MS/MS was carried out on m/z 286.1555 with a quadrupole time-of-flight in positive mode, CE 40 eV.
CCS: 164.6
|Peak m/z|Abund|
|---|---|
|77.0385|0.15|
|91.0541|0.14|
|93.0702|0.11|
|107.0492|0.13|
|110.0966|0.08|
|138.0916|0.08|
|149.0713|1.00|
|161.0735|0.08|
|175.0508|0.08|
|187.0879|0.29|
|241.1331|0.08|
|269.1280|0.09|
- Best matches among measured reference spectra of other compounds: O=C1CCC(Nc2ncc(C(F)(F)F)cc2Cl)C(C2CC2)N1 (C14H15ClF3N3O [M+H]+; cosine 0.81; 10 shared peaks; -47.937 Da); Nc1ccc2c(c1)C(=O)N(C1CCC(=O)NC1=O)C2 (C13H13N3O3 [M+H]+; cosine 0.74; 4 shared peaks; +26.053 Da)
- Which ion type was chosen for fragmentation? [M+H]+
- Candidate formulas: C16H19N3O2 (+1.7 ppm), C15H24ClNO2 (-4.7 ppm), C9H16FN9O (+7.2 ppm); 20 CHNOPSFCl formulas within 10 ppm
- Chemical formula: C16H19N3O2
- Assign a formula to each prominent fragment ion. 187.0879 C11H11N2O+; 149.0713 C8H9N2O+; 107.0492 C7H7O+; 91.0541 C7H7+; 77.0385 C6H5+
- Do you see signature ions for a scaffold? 77.0385 = phenyl
- Structural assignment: Cc1cccc2nc(NC3CCC(=O)NC3C3CC3)oc12
